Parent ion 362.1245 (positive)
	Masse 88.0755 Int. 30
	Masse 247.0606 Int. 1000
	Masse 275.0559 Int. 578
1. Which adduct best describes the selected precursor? [M+H]+
2. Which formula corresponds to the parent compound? C18H19NO7
3. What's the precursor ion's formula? C18H20NO7+
4. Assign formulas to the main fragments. 275.0559 C14H11O6+, 247.0606 C13H11O5+
5. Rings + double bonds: 10
6. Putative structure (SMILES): COc1cc2c(C)c(CC(=O)N3CCOCC3)c(=O)oc2c(C=O)c1O
7. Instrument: Orbitrap ID-X
8. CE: NCE 20
